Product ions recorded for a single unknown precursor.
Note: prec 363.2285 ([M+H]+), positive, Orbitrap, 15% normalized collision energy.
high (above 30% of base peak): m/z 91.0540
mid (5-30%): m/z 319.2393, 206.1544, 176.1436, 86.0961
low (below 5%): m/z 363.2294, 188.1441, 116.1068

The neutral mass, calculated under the [M+H]+ assumption, is 363.2285 - 1.0073 = 362.2212 Da.
Considering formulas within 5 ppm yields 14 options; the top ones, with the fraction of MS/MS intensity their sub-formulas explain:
C13H30N8O2S -0.1 ppm, 99%
C20H30N2O4 +1.8 ppm, 100%
C18H32F2N2OS +2.4 ppm, 90%
C14H31N6O3P +4.7 ppm, 99%
Coverage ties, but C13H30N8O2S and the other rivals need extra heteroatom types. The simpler C20H30N2O4 is right (+1.8 ppm; RDBE 7).
Consistent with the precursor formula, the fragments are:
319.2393 C19H31N2O2+, loss of carbon dioxide (CO2)
206.1544 C13H20NO+, loss of C7H11NO3
176.1436 C12H18N+, loss of C8H13NO4
91.0540 C7H7+, loss of C13H24N2O4; benzyl/tropylium
86.0961 C5H12N+, loss of C15H19NO4; leucine/isoleucine immonium
Answer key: calpeptin (C20H30N2O4); SMILES C(=O)(NC(CC(C)C)C(=O)NC(C=O)CCCC)OCc1ccccc1
What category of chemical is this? Benzene and substituted derivatives
